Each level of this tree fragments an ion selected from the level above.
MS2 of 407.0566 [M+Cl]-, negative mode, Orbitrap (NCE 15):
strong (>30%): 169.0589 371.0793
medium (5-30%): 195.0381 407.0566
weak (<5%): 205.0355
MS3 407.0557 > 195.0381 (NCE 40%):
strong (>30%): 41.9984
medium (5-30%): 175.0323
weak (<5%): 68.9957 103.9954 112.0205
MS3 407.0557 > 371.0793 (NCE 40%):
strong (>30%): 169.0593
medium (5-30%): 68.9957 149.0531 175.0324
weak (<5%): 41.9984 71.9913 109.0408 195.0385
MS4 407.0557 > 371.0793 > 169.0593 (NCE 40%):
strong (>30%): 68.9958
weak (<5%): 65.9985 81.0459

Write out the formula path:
C15H15ClF3N4O2S- -(ClH)-> C15H14F3N4O2S- -(C10H6N2OS)-> C5H8F3N2O-
Formula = C15H15F3N4O2S
Smiles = CC(NC(=O)Nc1csnc1-c1ccccc1)C(=O)NCC(F)(F)F
